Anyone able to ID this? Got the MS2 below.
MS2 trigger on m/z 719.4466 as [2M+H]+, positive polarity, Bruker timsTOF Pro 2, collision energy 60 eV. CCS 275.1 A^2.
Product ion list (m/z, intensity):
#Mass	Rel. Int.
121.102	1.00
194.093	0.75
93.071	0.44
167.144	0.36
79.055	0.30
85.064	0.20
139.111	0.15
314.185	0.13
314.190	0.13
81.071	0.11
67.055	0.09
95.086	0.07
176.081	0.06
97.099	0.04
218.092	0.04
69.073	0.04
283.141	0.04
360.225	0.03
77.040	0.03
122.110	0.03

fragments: 194.093 C9H12N3O2+; 121.102 C9H13+; 93.071 C7H9+
formula: C20H29N3O3
rdbe: 8
smiles: CCOC1CC(N(C)C(=O)c2cc(C)c(C(N)=O)cn2)C12CCCCC2
